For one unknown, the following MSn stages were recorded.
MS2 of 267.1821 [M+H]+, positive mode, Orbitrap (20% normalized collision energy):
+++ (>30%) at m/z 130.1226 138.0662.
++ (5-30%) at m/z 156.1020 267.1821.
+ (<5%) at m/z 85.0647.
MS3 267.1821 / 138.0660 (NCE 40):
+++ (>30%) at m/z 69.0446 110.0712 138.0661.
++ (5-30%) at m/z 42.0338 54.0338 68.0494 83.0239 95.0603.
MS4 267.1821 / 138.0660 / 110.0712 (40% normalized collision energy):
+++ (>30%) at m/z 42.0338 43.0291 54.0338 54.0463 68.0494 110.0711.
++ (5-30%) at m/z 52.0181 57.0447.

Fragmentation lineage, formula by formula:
C13H23N4O2+, minus C7H15NO gives C6H8N3O+, minus CO gives C5H8N3+
Q: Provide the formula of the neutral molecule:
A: C13H22N4O2
Q: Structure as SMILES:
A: CCN(CC1CCCO1)C(=O)Nc1cc(C)nn1C
